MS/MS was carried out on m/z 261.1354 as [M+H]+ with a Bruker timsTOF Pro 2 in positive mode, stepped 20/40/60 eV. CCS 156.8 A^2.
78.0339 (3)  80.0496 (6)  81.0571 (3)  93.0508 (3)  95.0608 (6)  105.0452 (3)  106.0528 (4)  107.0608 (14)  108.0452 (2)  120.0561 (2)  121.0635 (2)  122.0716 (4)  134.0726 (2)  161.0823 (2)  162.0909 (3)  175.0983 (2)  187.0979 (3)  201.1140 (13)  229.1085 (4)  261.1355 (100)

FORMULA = C13H16N4O2
GROUPS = ester, methoxy
SMILES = COC(=O)C1CCc2nnc(-c3cccn3C)n2C1
